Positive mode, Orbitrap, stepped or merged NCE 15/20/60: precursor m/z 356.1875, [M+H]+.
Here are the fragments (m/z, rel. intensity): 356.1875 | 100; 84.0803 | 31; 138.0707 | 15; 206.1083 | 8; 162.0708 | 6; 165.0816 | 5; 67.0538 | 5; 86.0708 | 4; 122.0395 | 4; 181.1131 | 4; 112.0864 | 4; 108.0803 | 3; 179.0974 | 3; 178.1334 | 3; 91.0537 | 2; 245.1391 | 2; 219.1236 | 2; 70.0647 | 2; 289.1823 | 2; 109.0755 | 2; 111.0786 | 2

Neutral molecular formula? C19H22FN5O
Which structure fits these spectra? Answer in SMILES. N#CC1C(=O)NC(N2CCN(c3ccccc3F)CC2)=NC12CCCC2
